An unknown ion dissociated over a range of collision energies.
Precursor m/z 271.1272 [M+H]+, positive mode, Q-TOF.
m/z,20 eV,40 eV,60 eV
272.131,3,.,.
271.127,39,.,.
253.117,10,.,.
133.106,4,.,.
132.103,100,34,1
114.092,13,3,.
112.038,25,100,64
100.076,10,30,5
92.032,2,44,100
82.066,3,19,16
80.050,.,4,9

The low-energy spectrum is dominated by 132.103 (C6H14NO2+), the high-energy spectrum by 92.032 (C3H4F2N+).
Top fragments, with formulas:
132.103 C6H14NO2+; 114.092 C6H12NO+; 112.038 C3H5F3N+; 100.076 C5H10NO+; 92.032 C3H4F2N+; 82.066 C5H8N+
Q: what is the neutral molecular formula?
C10H17F3N2O3
Annotation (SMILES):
COC1CC(CO)N(C(=O)CNCC(F)(F)F)C1
